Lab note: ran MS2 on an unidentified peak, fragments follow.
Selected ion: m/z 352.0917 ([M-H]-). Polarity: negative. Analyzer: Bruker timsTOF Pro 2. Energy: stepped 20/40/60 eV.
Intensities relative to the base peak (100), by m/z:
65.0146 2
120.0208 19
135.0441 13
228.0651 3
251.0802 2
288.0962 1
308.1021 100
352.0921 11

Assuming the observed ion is [M-H]-, M is 352.0917 + 1.0073 = 353.0990 Da.
Accurate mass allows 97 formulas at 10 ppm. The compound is C16H14F3N3O3 (+0.7 ppm, 10 rings plus double bonds).
My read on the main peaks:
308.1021 C15H13F3N3O-, loss of carbon dioxide (CO2)
228.0651 C11H9F3NO-, loss of C5H4N2O2
120.0208 C5H2N3O-, loss of C11H11F3O2
Substructures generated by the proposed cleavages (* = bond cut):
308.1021 *c1cnc(C(=O)N(C)C(C)c2cccc(C(F)(F)F)c2)cn1
228.0651 *C(=O)N(C)C(C)c1cccc(C(F)(F)F)c1
In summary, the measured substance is CC(c1cccc(C(F)(F)F)c1)N(C)C(=O)c1cnc(C(=O)O)cn1, of composition C16H14F3N3O3.
